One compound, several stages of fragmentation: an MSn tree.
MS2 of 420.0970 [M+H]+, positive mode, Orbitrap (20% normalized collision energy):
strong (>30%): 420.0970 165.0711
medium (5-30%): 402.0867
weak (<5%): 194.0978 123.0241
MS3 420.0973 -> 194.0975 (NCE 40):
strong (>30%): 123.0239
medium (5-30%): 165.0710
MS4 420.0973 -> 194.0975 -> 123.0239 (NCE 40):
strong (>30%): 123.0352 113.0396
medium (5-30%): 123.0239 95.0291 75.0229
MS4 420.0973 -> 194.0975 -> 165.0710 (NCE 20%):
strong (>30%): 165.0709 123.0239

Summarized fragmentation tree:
C21H24BrFNO2+ -(C10H11BrO)-> C11H13FNO+ -(C4H9N)-> C7H4FO+
C21H24BrFNO2+ -(C10H11BrO)-> C11H13FNO+ -(CH3N)-> C10H10FO+
FORMULA	C21H23BrFNO2
SMILES	C1CC(O)(c2ccc(Br)cc2)CCN1CCCC(=O)c1ccc(F)cc1
NAME	bromperidol
